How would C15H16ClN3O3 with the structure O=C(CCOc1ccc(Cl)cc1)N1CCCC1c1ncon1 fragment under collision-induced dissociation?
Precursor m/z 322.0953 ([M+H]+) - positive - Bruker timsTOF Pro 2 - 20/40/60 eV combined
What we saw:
# dominant (30-100%)
70.065 [C4H8N+], 140.083 [C6H10N3O+], 322.096 [C15H17ClN3O3+]
# intermediate (5-30%)
77.039 [C6H5+], 111.000 [C6H4Cl+], 113.016 [C6H6Cl+], 141.011 [C7H6ClO+], 183.022 [C9H8ClO2+], 194.093, 252.079 [C13H15ClNO2+]
# minor (0-5%)
68.049 [C4H6N+], 75.023 [C6H3+]
Collision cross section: 174.2
